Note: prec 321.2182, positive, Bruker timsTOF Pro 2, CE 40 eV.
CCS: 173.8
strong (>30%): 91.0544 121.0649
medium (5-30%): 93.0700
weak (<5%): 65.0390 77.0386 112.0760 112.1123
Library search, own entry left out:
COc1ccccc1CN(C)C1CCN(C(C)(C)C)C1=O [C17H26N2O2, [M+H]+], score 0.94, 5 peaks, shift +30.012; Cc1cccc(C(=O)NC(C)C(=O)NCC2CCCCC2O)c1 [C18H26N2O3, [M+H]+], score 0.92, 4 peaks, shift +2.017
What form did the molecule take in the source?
[M+H]+
Neutral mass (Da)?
320.2100
Best-fit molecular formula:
C18H28N2O3
Write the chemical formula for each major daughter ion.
121.0649 C8H9O+, 93.0700 C7H9+, 91.0544 C7H7+
Identity:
3-[(2-hydroxyethyl)[(2-methoxyphenyl)methyl]amino]-1-(propan-2-yl)piperidin-2-one
Any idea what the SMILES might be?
C1(=O)C(N(CCO)Cc2ccccc2OC)CCCN1C(C)C
